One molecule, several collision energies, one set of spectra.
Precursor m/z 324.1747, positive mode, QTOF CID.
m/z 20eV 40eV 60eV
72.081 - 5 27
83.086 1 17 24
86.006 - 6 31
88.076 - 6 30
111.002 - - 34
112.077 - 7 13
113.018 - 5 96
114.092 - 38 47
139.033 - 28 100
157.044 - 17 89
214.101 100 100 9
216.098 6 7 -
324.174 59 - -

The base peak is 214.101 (C9H16N3OS+) when the collision energy is low and 139.033 (C6H7N2S+) when it is high.
Q: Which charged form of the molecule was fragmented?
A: [M+H]+
Q: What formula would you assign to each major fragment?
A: 214.101 C9H16N3OS+; 157.044 C6H9N2OS+; 139.033 C6H7N2S+; 114.092 C6H12NO+; 113.018 C4H5N2S+; 112.077 C6H10NO+; 111.002 C4H3N2S+; 88.076 C4H10NO+
Q: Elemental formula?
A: C16H25N3O2S
Q: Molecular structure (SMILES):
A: CN1CCOC(CN(C(=O)CC2CCCC2)c2nccs2)C1
